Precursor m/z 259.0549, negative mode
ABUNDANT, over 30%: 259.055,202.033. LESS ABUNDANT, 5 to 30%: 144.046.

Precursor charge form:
[M-H]-
exact_mass_neutral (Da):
260.0619
Give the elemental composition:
C13H12N2O2S
Translate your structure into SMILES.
CNC(=O)c1cnc(C=Cc2ccc(O)cc2)s1
Instrument:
Bruker timsTOF Pro 2
Which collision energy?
20 eV
Collision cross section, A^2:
163.2
